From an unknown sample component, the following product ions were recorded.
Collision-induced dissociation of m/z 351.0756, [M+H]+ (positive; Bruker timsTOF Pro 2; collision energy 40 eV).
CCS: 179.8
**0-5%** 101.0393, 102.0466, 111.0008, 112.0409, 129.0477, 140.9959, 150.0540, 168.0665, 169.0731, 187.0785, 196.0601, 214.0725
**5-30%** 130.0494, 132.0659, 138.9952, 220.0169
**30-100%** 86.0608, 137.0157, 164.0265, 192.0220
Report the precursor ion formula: C16H16ClN2O5+. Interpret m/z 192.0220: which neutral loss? C6H9NO4. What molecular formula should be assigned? C16H15ClN2O5. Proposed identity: 4-{2-[2-(4-chlorophenyl)-1,3-oxazol-4-yl]acetyl}morpholine-2-carboxylic acid. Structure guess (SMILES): O=C(O)C1CN(C(=O)Cc2coc(-c3ccc(Cl)cc3)n2)CCO1.
